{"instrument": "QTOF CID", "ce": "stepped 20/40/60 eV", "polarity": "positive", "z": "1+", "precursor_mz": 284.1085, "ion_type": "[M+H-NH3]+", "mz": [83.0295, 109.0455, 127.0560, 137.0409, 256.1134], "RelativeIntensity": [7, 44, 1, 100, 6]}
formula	C17H17FN2O2
smiles	Cc1cc(C(=O)NC(C)(C(N)=O)c2ccccc2)ccc1F
